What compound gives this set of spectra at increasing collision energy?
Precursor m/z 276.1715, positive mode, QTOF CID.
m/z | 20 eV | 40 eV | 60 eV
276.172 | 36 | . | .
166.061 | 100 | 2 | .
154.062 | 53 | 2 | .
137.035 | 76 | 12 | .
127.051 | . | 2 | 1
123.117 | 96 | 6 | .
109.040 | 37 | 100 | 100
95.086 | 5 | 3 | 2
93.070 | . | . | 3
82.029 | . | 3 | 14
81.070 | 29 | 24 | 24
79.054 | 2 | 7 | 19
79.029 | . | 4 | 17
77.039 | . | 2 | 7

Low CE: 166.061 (C7H8N3O2+) most intense. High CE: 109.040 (C5H5N2O+) most intense.
- Note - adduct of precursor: [M+H]+
- Which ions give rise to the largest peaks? 166.061 C7H8N3O2+; 154.062 C6H8N3O2+; 137.035 C6H5N2O2+; 123.117 C9H15+; 109.040 C5H5N2O+; 81.070 C6H9+; 79.054 C6H7+; 79.029 C4H3N2+
- Molecular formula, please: C15H21N3O2
- SMILES: C1CCC12CN(C(=O)c1cncc(OC)n1)C2C(C)C
- Which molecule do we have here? 2-(6-methoxypyrazine-2-carbonyl)-1-(propan-2-yl)-2-azaspiro[3.3]heptane
